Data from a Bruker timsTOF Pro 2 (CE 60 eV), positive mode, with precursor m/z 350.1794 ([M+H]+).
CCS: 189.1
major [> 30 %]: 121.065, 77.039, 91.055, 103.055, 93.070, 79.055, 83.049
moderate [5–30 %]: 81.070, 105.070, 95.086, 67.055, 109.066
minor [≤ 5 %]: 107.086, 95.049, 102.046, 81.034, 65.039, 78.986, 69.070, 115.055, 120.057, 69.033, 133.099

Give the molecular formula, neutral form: C19H27NO3S. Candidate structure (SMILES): CC(NC1C2CCOC2C12CCCC2)c1ccc(S(C)(=O)=O)cc1. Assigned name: N-[1-(4-methanesulfonylphenyl)ethyl]-4-oxaspiro[bicyclo[3.2.0]heptane-6,1'-cyclopentan]-7-amine.
